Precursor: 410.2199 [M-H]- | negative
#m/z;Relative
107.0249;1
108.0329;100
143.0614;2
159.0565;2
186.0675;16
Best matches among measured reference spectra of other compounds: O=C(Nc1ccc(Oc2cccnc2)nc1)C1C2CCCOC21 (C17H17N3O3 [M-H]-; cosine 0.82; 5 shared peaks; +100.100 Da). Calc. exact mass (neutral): 411.2270. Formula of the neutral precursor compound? C22H29N5O3. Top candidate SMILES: CCC(CC)C(=O)N1CCC(NC(=O)Nc2ccc(Oc3cccnc3)nc2)CC1. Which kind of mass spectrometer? Orbitrap ID-X. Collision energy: NCE 60%.
